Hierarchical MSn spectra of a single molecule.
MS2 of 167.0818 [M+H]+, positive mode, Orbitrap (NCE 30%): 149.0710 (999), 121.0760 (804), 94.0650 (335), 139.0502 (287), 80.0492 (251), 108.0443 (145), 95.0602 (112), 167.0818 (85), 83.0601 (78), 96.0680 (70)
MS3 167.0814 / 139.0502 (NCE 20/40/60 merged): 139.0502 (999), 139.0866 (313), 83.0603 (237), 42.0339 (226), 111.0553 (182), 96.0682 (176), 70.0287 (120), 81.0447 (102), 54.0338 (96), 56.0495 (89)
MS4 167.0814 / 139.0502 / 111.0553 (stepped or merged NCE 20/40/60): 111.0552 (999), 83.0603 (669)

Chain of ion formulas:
C8H11N2O2+, minus C2H4 gives C6H7N2O2+, minus CO gives C5H7N2O+
FORMULA	C8H10N2O2
SMILES	Cn1cc(C(=O)O)c(C2CC2)n1
